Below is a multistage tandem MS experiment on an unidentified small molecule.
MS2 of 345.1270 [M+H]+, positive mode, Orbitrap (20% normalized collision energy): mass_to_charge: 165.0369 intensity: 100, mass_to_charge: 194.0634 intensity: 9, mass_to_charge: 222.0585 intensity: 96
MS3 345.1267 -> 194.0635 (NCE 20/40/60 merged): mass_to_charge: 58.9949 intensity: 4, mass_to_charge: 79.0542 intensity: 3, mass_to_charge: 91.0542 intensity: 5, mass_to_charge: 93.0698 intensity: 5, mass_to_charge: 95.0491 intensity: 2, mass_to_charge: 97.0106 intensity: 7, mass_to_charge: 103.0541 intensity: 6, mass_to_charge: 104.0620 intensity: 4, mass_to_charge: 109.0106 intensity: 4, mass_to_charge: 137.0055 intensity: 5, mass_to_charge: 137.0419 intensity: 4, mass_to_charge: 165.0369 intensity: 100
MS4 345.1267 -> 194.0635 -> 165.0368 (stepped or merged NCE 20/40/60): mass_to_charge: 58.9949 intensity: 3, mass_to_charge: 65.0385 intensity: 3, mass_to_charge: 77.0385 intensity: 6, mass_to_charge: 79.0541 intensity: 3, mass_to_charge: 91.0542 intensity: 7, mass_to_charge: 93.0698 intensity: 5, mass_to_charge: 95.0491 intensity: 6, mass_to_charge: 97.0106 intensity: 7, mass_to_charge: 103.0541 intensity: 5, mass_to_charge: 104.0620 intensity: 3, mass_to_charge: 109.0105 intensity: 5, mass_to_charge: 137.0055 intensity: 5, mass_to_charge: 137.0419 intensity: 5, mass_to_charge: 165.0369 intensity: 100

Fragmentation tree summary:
C18H21N2O3S+ -(C8H9NO2)-> C10H12NOS+ -(CH3N)-> C9H9OS+
FORMULA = C18H20N2O3S
SMILES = COc1cccc(NC(=O)CNC(=O)c2cc3c(s2)CCCC3)c1
